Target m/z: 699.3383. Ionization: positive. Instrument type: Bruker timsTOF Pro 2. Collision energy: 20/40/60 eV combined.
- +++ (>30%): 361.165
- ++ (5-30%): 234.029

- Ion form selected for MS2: [2M+Na]+
- Neutral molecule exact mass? 338.1743
- Which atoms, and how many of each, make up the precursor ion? C38H44N8NaO4+
- Peak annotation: 234.029 C11H5N3NaO2+
- Determine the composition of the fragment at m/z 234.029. C11H5N3NaO2+
- Molecular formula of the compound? C19H22N4O2
- Rings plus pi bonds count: 11
- Substructures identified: amide; benzene ring; pyrazole; pyrimidine
- Name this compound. N-cyclopropyl-N-(3-methylbutyl)-5-oxo-1H,5H-pyrazolo[1,5-a]quinazoline-3-carboxamide
- Proposed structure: CC(C)CCN(C(=O)c1c[nH]n2c1nc(=O)c1ccccc12)C1CC1
